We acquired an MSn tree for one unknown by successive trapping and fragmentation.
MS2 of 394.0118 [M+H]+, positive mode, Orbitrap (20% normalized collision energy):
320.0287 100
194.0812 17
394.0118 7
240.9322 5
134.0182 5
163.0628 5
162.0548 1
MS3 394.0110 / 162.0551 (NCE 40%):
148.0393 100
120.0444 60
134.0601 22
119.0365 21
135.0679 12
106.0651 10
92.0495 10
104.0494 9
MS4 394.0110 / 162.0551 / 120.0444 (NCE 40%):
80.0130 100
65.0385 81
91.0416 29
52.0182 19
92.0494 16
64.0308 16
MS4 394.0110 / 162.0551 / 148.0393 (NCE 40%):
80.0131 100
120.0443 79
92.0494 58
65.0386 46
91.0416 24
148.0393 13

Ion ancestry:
C17H17BrNO3S+, minus C8H9BrOS gives C9H8NO2+, minus C2H2O gives C7H6NO+
C17H17BrNO3S+, minus C8H9BrOS gives C9H8NO2+, minus CH2 gives C8H6NO2+
Neutral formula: C17H16BrNO3S
Compound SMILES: Brc1cccc(C2SCC(=O)N2c2ccc(OC)cc2OC)c1
